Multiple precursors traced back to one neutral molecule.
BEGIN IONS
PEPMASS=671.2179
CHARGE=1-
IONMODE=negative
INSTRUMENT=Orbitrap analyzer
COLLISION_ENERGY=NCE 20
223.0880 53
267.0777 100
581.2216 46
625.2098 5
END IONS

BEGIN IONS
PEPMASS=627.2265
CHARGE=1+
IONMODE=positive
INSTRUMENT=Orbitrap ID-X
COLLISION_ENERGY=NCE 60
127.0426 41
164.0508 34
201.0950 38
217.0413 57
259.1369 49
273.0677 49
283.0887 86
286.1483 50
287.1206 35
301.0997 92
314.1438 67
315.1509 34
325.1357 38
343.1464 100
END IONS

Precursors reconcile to 626.2197 from 671.2179 as [M+HCOO]-, 626.2192 from 627.2265 as [M+H]+.
Formula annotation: C31H32F2N4O8. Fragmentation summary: from the [M+H]+ precursor, 164.0508 C9H7FNO+. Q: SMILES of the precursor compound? CC(=O)NCC1CN(c2ccc(OCC3(O)CCN(c4cc5c(cc4F)c(=O)c(C(=O)O)cn5C4CC4)CC3)c(F)c2)C(=O)O1.
